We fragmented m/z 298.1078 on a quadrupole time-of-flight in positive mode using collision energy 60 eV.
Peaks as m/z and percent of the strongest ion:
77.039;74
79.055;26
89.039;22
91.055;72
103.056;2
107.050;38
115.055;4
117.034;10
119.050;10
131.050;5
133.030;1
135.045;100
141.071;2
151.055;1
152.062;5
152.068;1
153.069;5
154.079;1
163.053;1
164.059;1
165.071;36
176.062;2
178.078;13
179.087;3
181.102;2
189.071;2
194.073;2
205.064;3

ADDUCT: [M+H]+
NEUTRAL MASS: 297.1001
PRECURSOR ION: C17H16NO4+
FRAGMENTS: 135.045 C8H7O2+, 107.050 C7H7O+, 91.055 C7H7+, 79.055 C6H7+, 77.039 C6H5+
DIAGNOSTIC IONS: 91.055 = benzyl/tropylium, 77.039 = phenyl
FORMULA: C17H15NO4
RDBE: 11
GROUPS: carboxylic acid; amide; benzene ring
SMILES: O=C(O)c1cccc(CNC(=O)C2COc3ccccc32)c1
